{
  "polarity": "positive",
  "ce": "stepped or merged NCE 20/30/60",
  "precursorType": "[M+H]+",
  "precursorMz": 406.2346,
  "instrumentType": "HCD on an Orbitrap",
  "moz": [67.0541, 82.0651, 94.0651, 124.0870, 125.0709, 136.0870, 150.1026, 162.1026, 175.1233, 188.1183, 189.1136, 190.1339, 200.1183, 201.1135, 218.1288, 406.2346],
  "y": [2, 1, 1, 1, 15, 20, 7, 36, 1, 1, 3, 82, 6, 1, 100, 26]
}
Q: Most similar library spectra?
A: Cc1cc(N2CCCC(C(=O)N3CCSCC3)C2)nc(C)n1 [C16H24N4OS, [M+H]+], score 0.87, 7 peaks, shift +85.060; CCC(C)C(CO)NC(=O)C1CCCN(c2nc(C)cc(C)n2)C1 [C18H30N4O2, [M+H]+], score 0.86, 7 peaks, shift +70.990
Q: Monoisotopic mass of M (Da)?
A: 405.2277
Q: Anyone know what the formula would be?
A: C22H27N7O
Q: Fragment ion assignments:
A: 218.1288 C12H16N3O+; 200.1183 C12H14N3+; 190.1339 C11H16N3+; 162.1026 C9H12N3+; 150.1026 C8H12N3+; 136.0870 C7H10N3+; 125.0709 C6H9N2O+
Q: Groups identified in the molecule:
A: amide; benzene ring; piperidine; pyrimidine
Q: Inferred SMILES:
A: Cc1cc(C)nc(N2CCCC(C(=O)Nc3n[nH]c(CCc4ccccc4)n3)C2)n1
Q: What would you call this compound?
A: 1-(4,6-dimethylpyrimidin-2-yl)-N-[3-(2-phenylethyl)-1H-1,2,4-triazol-5-yl]piperidine-3-carboxamide
